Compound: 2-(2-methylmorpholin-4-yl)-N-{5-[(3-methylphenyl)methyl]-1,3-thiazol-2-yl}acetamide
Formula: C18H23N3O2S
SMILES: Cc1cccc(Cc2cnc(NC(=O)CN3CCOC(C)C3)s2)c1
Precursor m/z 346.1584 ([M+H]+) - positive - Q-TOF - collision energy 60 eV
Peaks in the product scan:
114.092:999[C6H12NO+] 84.081:210[C5H10N+] 96.081:114[C6H10N+] 99.068:97[C5H9NO+] 70.066:39[C4H8N+] 86.097:35[C5H12N+] 105.070:28[C8H9+] 86.061:23[C4H8NO+]
Collision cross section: 191.6
